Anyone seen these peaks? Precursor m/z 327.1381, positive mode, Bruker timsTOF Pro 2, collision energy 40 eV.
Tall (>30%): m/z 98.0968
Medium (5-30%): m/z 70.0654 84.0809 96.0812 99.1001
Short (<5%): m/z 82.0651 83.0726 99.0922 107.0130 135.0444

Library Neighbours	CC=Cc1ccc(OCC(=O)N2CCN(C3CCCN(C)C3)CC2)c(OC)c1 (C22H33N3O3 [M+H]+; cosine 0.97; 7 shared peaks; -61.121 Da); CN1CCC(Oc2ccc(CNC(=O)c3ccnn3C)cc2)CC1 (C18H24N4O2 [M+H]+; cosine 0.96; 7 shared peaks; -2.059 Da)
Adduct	[M+H]+
Candidate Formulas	C15H22N2O4S (+2.4 ppm), C17H24Cl2N2 (-2.5 ppm), C10H23ClN6O2S (+5.1 ppm), C17H20F2O4 (-6.6 ppm), C16H23FN2S2 (+6.6 ppm); 54 CHNOPSFCl formulas within 10 ppm
Formula	C15H22N2O4S
Precursor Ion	C15H23N2O4S+
Smiles	O1CCOc2cccc(S(=O)(=O)N(C)C3CCCN(C)C3)c21
